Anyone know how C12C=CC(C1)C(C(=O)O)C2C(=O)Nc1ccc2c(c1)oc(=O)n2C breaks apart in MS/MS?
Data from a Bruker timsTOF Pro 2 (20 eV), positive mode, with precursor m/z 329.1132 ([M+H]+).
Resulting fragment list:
93.072 (3), 99.007 (3), 164.058 (2), 165.067 (91), 245.056 (100), 263.066 (92), 329.112 (7)
